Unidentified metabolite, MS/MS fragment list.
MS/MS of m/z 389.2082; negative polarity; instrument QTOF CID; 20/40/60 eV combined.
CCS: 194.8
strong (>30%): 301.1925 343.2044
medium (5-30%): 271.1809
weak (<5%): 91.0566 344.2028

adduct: [M+HCOO]-
neutral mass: 344.2100
fragments: 343.2044 C20H27N2O3-; 301.1925 C18H25N2O2-; 271.1809 C17H23N2O-
formula: C20H28N2O3
rdbe: 8
groups: amide, benzene ring, morpholine
smiles: CC(=O)N1CCOCC1C(=O)NCC1(Cc2ccccc2)CCCC1
